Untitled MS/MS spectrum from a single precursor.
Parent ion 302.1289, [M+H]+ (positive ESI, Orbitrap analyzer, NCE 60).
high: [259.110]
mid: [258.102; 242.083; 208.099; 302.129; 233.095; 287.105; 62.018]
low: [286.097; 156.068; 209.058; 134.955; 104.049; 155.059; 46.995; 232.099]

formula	C19H15N3O
name	2-amino-4-(3-methoxyphenyl)-6-phenylnicotinonitrile
smiles	COc1cccc(-c2cc(-c3ccccc3)nc(N)c2C#N)c1
